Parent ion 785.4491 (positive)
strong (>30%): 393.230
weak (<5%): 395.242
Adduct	[2M+H]+
Neutral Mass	392.2212
Formula	C23H28N4O2
Fragments	393.230 C23H29N4O2+
Instrument	Bruker timsTOF Pro 2
Collision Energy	20 eV
Ccs	288.9
